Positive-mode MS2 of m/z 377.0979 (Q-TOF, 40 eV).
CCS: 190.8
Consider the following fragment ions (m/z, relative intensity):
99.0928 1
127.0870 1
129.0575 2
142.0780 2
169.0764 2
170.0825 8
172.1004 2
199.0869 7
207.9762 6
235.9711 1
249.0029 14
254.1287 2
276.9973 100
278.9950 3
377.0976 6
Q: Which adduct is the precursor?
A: [M+H]+
Q: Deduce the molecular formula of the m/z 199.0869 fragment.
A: C12H11N2O+
Q: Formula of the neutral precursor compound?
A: C17H21BrN4O
Q: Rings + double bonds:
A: 9
Q: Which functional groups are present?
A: amide; secondary amine; benzene ring; piperazine; pyrazole; aryl bromide
Q: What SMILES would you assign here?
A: Cc1nn(-c2ccc(C(=O)N3CCNC(C)C3)cc2)c(C)c1Br
